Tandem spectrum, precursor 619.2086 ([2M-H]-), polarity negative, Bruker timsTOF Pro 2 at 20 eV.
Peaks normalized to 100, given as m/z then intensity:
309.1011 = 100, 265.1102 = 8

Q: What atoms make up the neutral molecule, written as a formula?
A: C15H19ClN2O3
Q: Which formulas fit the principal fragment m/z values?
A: 309.1011 C15H18ClN2O3-
